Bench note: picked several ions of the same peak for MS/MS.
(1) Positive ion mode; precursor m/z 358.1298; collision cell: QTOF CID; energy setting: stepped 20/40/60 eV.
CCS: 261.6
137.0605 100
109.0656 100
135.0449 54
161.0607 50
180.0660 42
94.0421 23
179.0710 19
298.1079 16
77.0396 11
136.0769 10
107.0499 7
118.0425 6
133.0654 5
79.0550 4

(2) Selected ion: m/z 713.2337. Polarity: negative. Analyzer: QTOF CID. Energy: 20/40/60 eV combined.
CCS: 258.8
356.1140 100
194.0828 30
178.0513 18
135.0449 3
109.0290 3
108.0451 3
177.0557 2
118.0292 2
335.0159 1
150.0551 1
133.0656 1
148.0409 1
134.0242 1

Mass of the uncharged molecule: 357.1225 from 358.1298 as [M+H]+; 357.1205 from 713.2337 as [2M-H]-.
Formula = C19H19NO6
Fragments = from the [M+H]+ precursor, 180.0660 C9H10NO3+, 161.0607 C10H9O2+, 137.0605 C8H9O2+, 135.0449 C8H7O2+, 109.0656 C7H9O+
Smiles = c1ccc(C(CC(=O)O)NC(=O)C2COc3ccccc3O2)cc1OC
Name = 3-[(2,3-dihydro-1,4-benzodioxin-2-yl)formamido]-3-(3-methoxyphenyl)propanoic acid
